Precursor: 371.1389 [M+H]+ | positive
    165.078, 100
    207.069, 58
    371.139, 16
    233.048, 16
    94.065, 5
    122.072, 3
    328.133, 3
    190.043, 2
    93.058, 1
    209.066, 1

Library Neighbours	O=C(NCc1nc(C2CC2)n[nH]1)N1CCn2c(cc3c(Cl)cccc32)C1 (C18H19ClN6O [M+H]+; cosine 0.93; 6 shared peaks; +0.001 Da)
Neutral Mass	370.1309
Candidate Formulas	C18H19ClN6O (+2.0 ppm), C13H16F6N6 (-6.6 ppm), C15H27FO5S2 (+8.7 ppm), C20H22N2O3S (-9.4 ppm); 107 CHNOPSFCl formulas within 10 ppm
Formula	C18H19ClN6O
Fragments	233.048 C12H10ClN2O+; 207.069 C11H12ClN2+; 165.078 C7H9N4O+; 122.072 C6H8N3+
Name	9-chloro-N-{[1-(prop-2-en-1-yl)-1H-1,2,3-triazol-4-yl]methyl}-1H,2H,3H,4H-pyrazino[1,2-a]indole-2-carboxamide
Smiles	C=CCn1cc(CNC(=O)N2CCn3c(cc4c(Cl)cccc43)C2)nn1
Instrument	Bruker timsTOF Pro 2
Collision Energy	20 eV
Ccs	185.7
